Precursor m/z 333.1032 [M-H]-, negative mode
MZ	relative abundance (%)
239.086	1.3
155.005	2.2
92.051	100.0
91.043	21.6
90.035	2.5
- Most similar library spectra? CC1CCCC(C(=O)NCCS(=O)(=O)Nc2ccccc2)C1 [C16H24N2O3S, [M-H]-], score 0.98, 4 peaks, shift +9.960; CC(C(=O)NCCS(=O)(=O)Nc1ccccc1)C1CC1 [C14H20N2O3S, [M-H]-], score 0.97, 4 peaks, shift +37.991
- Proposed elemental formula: C15H18N4O3S
- PRECURSOR_FORMULA: C15H17N4O3S-
- Structure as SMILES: O=C(c1cc[nH]n1)N1CCCC(S(=O)(=O)Nc2ccccc2)C1
- Instrument: Bruker timsTOF Pro 2
- CE: 60 eV
- CCS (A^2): 171.8
